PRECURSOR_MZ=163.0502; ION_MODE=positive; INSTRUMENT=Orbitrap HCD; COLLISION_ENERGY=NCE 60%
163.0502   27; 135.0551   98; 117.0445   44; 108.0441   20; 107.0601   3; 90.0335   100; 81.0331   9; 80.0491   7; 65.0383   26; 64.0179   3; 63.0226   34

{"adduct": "[M+H]+", "formula": "C8H6N2O2", "fragments": "135.0551 C7H7N2O+; 117.0445 C7H5N2+", "smiles": "O=C(O)c1cccn2ccnc12"}
